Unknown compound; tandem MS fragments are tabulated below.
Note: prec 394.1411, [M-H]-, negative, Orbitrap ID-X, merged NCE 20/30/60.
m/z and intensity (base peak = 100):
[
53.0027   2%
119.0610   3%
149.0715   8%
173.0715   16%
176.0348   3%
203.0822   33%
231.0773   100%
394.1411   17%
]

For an [M-H]- ion, the uncharged species has mass 394.1411 + 1.0073 = 395.1484 Da.
Got 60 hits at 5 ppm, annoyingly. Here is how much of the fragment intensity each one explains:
C21H21N3O5 +0.6 ppm, 100%
C14H21N9O3S -1.1 ppm, 100%
C11H19F2N9O5 +1.7 ppm, 100%
Coverage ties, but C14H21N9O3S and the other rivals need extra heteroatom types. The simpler C21H21N3O5 is right (+0.6 ppm; RDBE 13).
Main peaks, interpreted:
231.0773 C12H11N2O3-, loss of C9H9NO2
203.0822 C11H11N2O2-, loss of C10H9NO3
173.0715 C10H9N2O-, loss of C11H11NO4
149.0715 C8H9N2O-, loss of C13H11NO4
Portions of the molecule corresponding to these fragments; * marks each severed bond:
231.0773 *C(=O)CC(*)C(=O)Nc1cnc2c(c1)COCC2
149.0715 *Nc1cnc2c(c1)COCC2
Best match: O=C(Nc1cnc2c(c1)COCC2)C1CC(=O)N(c2ccc3c(c2)OCCO3)C1 [C21H21N3O5]
